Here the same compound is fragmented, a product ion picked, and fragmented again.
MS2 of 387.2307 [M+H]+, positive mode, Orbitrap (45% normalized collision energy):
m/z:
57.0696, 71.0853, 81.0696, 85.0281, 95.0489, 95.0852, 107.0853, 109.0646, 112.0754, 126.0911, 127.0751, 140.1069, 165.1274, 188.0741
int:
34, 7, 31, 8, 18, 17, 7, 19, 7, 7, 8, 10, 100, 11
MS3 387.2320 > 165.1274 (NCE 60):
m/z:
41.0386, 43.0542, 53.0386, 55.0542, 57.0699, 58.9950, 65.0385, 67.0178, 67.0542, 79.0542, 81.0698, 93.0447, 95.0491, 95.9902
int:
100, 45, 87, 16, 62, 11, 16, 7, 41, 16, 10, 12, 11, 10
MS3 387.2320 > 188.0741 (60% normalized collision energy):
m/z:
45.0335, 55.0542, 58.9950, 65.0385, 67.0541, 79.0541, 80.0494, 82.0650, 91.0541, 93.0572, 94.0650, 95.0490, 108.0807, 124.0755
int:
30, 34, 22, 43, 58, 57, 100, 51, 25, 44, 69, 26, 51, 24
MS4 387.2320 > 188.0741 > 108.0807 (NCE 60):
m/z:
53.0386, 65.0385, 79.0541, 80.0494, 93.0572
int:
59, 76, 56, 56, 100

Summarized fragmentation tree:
C19H35N2O4S+ -(C8H18N2O3S)-> C11H17O+
C19H35N2O4S+ -(C11H21NO2)-> C8H14NO2S+ -(CH4O2S)-> C7H10N+
What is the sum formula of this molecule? C19H34N2O4S
Any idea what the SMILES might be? CC(C)(C)CCC1(O)CC(C(=O)N2CCOC3(CCS(=N)(=O)CC3)C2)C1
